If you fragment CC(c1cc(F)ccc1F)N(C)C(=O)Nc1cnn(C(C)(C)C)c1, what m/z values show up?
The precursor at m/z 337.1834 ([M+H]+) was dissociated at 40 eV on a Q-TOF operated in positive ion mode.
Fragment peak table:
strong (>30%): 110.0354 141.0514
medium (5-30%): 84.0561 121.0452
weak (<5%): 101.0391
CCS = 186.5
